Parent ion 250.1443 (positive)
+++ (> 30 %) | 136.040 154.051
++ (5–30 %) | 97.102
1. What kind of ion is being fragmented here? [M+H]+
2. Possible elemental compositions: C7H19N7OS (-0.6 ppm), C14H19NO3 (+2.1 ppm), C12H21F2NS (+3.0 ppm); 8 CHNOPSFCl formulas within 10 ppm
3. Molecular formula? C14H19NO3
4. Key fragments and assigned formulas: 154.051 C7H8NO3+; 136.040 C7H6NO2+; 97.102 C7H13+
5. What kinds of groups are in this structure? ester, pyridine
6. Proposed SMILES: Cc1ccc(C(=O)OCC2CCCCC2)c(=O)[nH]1
7. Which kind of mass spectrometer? Bruker timsTOF Pro 2
8. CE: 20 eV
9. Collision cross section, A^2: 161.7
